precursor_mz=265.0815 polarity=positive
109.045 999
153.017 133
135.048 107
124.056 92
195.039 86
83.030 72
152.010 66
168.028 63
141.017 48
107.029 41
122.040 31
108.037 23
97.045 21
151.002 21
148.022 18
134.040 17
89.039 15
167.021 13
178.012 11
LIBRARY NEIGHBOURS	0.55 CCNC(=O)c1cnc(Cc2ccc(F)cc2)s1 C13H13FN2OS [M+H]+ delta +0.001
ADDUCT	[M+H]+
FORMULA	C13H13FN2OS
FRAGMENTS	195.039 C9H8FN2S+, 109.045 C7H6F+
GROUPS	amide, benzene ring, thiazole, aryl fluoride
SMILES	CC(C)C(=O)Nc1nc(-c2ccc(F)cc2)cs1
INSTRUMENT	Bruker timsTOF Pro 2
COLLISION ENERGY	60 eV
CCS	159.4
